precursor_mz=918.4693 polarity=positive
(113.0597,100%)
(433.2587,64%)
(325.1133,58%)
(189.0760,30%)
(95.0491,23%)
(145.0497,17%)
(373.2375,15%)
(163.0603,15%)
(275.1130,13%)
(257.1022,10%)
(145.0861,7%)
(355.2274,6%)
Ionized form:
[M+NH4]+
Which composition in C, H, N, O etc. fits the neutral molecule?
C44H68O19
Give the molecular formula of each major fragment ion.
433.2587 C25H37O6+; 373.2375 C23H33O4+; 355.2274 C23H31O3+; 325.1133 C12H21O10+; 189.0760 C8H13O5+; 163.0603 C6H11O5+; 145.0497 C6H9O4+
Natural-product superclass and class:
Terpenoids > Steroids > Cardenolides
Write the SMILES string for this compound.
COC1CC(OC2CCC3(C)C(CCC4C3CCC3(C)C(C5=CC(=O)OC5)C(OC(C)=O)CC43O)C2)OC(C)C1OC1OC(COC2OC(CO)C(O)C(O)C2O)C(O)C(O)C1O
State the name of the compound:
challenge-055
Which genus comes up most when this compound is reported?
Nerium
Instrument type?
Orbitrap ID-X
Collision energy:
15% (normalized)
